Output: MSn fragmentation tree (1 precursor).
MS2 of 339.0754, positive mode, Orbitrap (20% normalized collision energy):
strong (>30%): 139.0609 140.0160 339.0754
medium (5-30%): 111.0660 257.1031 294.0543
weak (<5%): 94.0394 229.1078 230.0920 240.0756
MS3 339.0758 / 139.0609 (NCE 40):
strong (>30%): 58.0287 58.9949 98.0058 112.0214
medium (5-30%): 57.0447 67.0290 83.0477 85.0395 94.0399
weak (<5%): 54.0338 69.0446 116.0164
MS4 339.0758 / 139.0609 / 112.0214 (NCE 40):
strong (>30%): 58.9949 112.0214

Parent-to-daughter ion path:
C13H15N4O5S+, minus C8H8O4S gives C5H7N4O+
- Adduct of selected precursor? [M+H]+
- Molecular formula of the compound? C13H14N4O5S
- Structure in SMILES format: Cc1cc(S(=O)(=O)Nc2cnn(CC(N)=O)c2)ccc1C(=O)O
